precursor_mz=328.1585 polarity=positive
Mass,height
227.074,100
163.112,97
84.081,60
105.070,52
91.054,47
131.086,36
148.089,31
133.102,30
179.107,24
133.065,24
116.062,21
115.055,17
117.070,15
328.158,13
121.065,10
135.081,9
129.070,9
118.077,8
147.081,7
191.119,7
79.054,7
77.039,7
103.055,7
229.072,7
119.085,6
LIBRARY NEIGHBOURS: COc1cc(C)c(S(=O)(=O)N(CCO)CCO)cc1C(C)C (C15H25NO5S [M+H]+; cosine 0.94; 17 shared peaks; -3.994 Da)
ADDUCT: [M+H]+
CANDIDATE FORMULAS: C16H25NO4S (+2.4 ppm), C15H28Cl2FNO (-6.0 ppm), C14H24F3NO2S (+9.9 ppm); 35 CHNOPSFCl formulas within 10 ppm
FORMULA: C16H25NO4S
SMILES: COc1cc(C)c(S(=O)(=O)NCC2CCCO2)cc1C(C)C
INSTRUMENT: Bruker timsTOF Pro 2
COLLISION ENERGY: 20/40/60 eV combined
CCS: 178.5
